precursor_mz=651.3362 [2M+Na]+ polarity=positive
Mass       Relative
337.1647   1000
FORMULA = C17H22N4O2
INSTRUMENT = Bruker timsTOF Pro 2
COLLISION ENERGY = 20 eV
CCS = 264.3
